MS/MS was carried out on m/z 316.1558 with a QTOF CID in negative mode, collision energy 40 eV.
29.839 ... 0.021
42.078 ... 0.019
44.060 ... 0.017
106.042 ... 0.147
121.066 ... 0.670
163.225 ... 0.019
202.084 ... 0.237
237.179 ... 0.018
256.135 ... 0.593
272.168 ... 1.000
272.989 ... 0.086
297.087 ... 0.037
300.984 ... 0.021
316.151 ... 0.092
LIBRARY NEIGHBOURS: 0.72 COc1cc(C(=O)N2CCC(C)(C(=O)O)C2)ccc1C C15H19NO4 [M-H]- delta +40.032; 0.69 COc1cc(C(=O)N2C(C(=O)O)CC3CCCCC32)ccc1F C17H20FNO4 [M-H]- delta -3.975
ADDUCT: [M-H]-
NEUTRAL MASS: 317.1627
FORMULA: C18H23NO4
FRAGMENTS: 272.168 C17H22NO2-, 256.135 C16H18NO2-, 121.066 C8H9O-
NEUTRAL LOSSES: CO2 (carbon dioxide) to 272.168
SMILES: COc1cc(C(=O)N2CCC(C(=O)O)C3CCCC32)ccc1C
